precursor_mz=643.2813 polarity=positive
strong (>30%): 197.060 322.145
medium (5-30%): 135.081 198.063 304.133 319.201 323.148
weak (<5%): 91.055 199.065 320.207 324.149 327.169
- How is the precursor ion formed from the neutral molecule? [2M+H]+
- Candidate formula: C20H19NO3
- Assigned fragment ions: 322.145 C20H20NO3+, 304.133 C20H18NO2+, 197.060 C13H9O2+
- DBE: 12
- What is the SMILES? C#CC1(O)CCN(C(=O)c2ccccc2Oc2ccccc2)CC1
- Identify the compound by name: 4-ethynyl-1-(2-phenoxybenzoyl)piperidin-4-ol
- Which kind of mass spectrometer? Bruker timsTOF Pro 2
- Energy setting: stepped 20/40/60 eV
- CCS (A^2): 251.4
